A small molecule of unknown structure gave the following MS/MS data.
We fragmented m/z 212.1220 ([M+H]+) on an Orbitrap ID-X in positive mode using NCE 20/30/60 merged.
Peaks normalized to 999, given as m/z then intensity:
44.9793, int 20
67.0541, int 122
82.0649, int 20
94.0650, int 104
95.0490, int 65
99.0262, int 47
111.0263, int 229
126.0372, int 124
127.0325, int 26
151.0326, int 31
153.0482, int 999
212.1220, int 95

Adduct [M+H]+ -> M = 212.1220 - 1.0073 = 211.1147 Da
The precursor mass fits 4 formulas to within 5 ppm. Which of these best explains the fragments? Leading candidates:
C10H17N3S +1.9 ppm, 96%
C7H18FN3OS -3.5 ppm, 1%
C9H19ClFNO +3.8 ppm, 57%
C8H19FNO2P +4.6 ppm, 0%
The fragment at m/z 126.0372 argues against C9H19ClFNO, since only C10H17N3S gives a fit, namely C6H8NS+.
We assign C10H17N3S, which fits the MS/MS peaks best (+1.9 ppm; RDBE = 4).
Annotated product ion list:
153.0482 C7H9N2S+, loss of C3H9N
151.0326 C7H7N2S+, loss of C3H11N
126.0372 C6H8NS+, loss of C4H10N2
67.0541 C5H7+, loss of C5H11N3S
Q: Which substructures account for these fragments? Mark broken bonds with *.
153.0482 *C1CCc2nc(N)sc2C1
151.0326 *C1CCc2nc(N)sc2C1
Is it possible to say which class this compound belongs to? Amines
ID: CCCNC1CCc2nc(N)sc2C1  FORMULA: C10H17N3S
